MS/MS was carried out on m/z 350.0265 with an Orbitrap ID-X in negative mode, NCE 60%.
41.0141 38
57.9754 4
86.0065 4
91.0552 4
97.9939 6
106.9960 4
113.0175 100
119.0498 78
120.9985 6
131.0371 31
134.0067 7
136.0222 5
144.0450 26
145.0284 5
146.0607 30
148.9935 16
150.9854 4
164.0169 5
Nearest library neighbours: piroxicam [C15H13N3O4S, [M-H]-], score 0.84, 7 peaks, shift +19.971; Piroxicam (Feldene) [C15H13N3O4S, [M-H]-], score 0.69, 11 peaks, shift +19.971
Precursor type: [M-H]-
Neutral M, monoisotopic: 351.0347
Formula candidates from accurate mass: C11H12Cl2F5N3 (+2.7 ppm), C14H13N3O4S2 (-2.8 ppm), C8H12F3N3O7S (-2.9 ppm), C10H6F5N7S (+3.5 ppm), C13H13Cl2F2N3O2 (-4.3 ppm); 59 CHNOPSFCl formulas within 5 ppm
Write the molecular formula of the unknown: C14H13N3O4S2
Precursor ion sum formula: C14H12N3O4S2-
Which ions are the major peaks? 131.0371 C8H5NO-; 119.0498 C8H7O-; 113.0175 C4H5N2S-
Present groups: amide, sulfonamide, benzene ring, thiazole
SMILES: Cc1cnc(NC(=O)C2=C(O)c3ccccc3S(=O)(=O)N2C)s1
Structure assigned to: meloxicam
